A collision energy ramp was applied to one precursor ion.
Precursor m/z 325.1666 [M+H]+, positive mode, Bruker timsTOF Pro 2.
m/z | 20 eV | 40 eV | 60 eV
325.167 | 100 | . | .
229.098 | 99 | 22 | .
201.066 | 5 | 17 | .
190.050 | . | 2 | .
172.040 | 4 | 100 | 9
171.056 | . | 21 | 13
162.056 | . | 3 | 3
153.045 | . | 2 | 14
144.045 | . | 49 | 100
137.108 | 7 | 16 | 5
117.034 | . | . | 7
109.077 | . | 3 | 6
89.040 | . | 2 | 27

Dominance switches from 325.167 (C18H21N4O2+) to 144.045 (C9H6NO+) across the collision energy range.
So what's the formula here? C18H20N4O2
Annotation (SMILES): Cc1cc(C)n(CCCNC(=O)c2cc3ccccc3c(=O)[nH]2)n1
Which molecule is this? N-[3-(3,5-dimethyl-1H-pyrazol-1-yl)propyl]-1-oxo-1,2-dihydroisoquinoline-3-carboxamide
